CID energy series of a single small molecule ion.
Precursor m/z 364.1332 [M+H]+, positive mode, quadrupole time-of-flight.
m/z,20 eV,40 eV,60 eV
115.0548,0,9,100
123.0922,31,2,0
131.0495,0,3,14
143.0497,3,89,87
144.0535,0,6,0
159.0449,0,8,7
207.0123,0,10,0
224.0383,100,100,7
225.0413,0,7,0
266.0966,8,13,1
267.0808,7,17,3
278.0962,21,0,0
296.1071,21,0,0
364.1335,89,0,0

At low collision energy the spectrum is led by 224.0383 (C10H10NO3S+); at high energy, 115.0548 (C9H7+) takes over.
Product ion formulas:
296.1071 C13H18N3O3S+; 278.0962 C13H16N3O2S+; 267.0808 C12H15N2O3S+; 266.0966 C12H16N3O2S+; 224.0383 C10H10NO3S+; 143.0497 C10H7O+; 123.0922 C7H11N2+; 115.0548 C9H7+
Composition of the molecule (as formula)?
C17H21N3O4S
Give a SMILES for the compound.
C(=O)(C1CC1)N1CCN(C(=O)c2cc3c(c(S(N)(=O)=O)c2)CCC3)C1
